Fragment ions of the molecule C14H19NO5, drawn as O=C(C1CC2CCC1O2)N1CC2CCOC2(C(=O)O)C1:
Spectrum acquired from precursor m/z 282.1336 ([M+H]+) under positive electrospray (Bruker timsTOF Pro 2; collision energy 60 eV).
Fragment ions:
data = {67.054: 11, 68.050: 13, 69.035: 4, 77.039: 100, 79.054: 60, 81.034: 34, 82.065: 5, 83.049: 30, 84.044: 12, 95.049: 3, 112.076: 27, 158.083: 2}
Collision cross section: 161.9
